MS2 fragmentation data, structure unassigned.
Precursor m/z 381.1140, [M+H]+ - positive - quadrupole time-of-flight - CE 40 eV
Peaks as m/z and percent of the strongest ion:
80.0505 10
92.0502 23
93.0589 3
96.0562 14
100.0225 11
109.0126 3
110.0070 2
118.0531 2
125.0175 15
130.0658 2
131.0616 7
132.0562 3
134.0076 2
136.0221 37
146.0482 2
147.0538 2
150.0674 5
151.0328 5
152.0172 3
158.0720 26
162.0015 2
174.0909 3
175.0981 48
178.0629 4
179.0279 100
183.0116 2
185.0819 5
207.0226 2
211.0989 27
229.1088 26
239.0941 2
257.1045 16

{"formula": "C18H16N6O2S", "groups": "amide; pyridine; thiophene; pyrazole", "smiles": "O=C(CCc1nc(-c2ccsc2)no1)Nc1ccn(Cc2ccncc2)n1"}
